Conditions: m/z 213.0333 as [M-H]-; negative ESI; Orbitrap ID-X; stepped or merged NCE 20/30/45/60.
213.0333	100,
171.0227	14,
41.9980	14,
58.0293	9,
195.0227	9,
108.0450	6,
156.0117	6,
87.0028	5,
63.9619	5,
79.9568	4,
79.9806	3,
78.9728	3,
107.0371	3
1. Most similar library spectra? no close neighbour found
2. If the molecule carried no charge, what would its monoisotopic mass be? 214.0412
3. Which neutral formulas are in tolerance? C7H12ClFO4 (-1.1 ppm), C6H12F2N2S2 (-2.0 ppm), C5H8F2N2O5 (+2.1 ppm), C8H10N2O3S (-3.0 ppm), C6H4F2N6O (-4.2 ppm); 9 CHNOPSFCl formulas within 5 ppm
4. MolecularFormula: C8H10N2O3S
5. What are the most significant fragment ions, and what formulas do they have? 195.0227 C8H7N2O2S-, 171.0227 C6H7N2O2S-, 156.0117 C6H6NO2S-, 79.9806 H2NO2S-, 79.9568 O3S-, 63.9619 O2S-, 58.0293 C2H4NO-, 41.9980 CNO-
6. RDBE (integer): 5
7. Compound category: Benzenesulfonamides
8. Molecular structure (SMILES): CC(=O)NS(=O)(=O)c1ccc(N)cc1
9. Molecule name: sulfacetamide
